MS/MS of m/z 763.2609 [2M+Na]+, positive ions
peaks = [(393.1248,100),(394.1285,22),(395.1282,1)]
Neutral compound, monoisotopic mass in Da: 370.1351. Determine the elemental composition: C20H22N2O3S. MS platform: Bruker timsTOF Pro 2. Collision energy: 20 eV. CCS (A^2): 262.7.
